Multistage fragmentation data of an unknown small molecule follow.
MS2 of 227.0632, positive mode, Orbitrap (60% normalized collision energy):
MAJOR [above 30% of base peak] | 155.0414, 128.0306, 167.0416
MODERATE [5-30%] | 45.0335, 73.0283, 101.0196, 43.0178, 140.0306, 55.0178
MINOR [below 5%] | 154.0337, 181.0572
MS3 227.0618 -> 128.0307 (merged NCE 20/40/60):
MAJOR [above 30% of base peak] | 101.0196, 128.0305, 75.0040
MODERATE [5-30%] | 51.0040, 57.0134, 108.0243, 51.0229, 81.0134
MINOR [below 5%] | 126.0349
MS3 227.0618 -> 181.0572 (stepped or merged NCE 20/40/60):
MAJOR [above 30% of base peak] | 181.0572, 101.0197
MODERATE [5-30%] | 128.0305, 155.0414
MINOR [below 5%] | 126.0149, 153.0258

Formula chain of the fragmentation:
C10H9F2N2O2+ -(CH2O2)-> C9H7F2N2+
{"adduct": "[M+H]+", "formula": "C10H8F2N2O2", "smiles": "O=C(O)CCn1cnc2cc(F)c(F)cc21"}
